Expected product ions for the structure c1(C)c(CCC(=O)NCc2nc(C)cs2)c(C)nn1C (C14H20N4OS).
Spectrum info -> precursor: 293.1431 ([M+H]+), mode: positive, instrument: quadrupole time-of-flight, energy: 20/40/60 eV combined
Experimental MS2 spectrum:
m/z        Abundance  Annotation
111.0925   21         C6H11N2+
112.0224   200        C5H6NS+
123.0923   1000       C7H11N2+
129.0491   99         C5H9N2S+
165.1034   152        C9H13N2O+
275.1340   20         C14H19N4S+
293.1440   508        C14H21N4OS+
Ion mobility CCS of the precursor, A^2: 165.9
